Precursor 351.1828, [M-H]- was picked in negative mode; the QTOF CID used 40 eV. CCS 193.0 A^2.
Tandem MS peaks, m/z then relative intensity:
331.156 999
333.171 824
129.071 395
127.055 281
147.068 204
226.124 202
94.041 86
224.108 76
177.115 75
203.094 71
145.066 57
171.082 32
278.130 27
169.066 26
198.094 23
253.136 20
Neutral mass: 352.1899. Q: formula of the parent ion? C20H23N4O2-. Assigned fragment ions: 333.171 C20H21N4O-; 129.071 C10H9-; 127.055 C10H7-. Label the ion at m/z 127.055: C10H7-. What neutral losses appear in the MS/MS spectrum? H2O (water) to 333.171. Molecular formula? C20H24N4O2. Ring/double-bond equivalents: 11. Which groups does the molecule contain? amide; alcohol; aniline nitrogen; benzene ring; piperidine; pyrimidine. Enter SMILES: O=C(NC1CCN(c2ncccn2)CC1)C1(O)CCc2ccccc2C1. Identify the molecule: 2-hydroxy-N-[1-(pyrimidin-2-yl)piperidin-4-yl]-1,2,3,4-tetrahydronaphthalene-2-carboxamide.
